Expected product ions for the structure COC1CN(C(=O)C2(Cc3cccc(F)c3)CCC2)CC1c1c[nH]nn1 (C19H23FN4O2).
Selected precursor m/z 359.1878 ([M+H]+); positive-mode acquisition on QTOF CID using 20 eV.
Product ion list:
STRONG: 163.0928	359.1880
MEDIUM: 109.0458	112.0766
WEAK: 169.1098	191.0878
Collision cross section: 178.8
